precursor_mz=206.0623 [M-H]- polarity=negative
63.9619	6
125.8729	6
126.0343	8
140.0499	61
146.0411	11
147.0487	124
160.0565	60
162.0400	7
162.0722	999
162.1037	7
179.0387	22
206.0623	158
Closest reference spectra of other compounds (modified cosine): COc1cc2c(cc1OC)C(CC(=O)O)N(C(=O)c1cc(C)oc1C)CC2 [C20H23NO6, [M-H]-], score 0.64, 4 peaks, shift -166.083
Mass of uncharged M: 207.0696
Formula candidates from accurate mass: C11H10FNO2 (+0.1 ppm), C6H11ClFN5 (+4.2 ppm)
What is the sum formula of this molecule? C11H10FNO2
Present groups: carboxylic acid, benzene ring, indole, aryl fluoride
Molecular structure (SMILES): Cc1[nH]c2ccc(F)cc2c1CC(=O)O
MS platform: Orbitrap ID-X
Collision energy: merged NCE 15/20/60
